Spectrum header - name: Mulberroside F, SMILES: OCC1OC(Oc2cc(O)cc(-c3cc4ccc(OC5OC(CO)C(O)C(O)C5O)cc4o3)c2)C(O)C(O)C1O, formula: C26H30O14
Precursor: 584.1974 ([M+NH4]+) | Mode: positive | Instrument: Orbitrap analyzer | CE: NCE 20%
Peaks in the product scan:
major (> 30 %): [243.065 [C14H11O4+]; 405.118 [C20H21O9+]]
moderate (5–30 %): [85.028 [C4H5O2+]; 145.050 [C6H9O4+]]
minor (≤ 5 %): [127.039 [C6H7O3+]; 163.060 [C6H11O5+]; 267.064 [C16H11O4+]]
